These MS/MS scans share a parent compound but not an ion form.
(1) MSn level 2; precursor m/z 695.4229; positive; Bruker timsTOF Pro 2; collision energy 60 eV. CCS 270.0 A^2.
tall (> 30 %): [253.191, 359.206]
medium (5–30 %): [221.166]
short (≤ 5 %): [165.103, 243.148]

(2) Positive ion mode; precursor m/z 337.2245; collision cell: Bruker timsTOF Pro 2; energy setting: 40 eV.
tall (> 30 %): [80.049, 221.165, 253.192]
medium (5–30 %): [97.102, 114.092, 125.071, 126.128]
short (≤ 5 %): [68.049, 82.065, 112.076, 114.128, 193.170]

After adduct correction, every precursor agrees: 336.2168 from 695.4229 as [2M+Na]+, 336.2172 from 337.2245 as [M+H]+.
1. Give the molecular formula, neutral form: C17H28N4O3
2. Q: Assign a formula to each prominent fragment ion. from the [2M+Na]+ precursor, 359.206 C17H28N4NaO3+; 253.191 C14H25N2O2+; 221.166 C13H21N2O+
3. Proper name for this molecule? N-(cyclohexylmethyl)-2-[(2R,4S)-4-methoxy-2-(5-methyl-1,3,4-oxadiazol-2-yl)pyrrolidin-1-yl]acetamide
4. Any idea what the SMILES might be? C(C(=O)NCC1CCCCC1)N1CC(OC)CC1c1nnc(C)o1
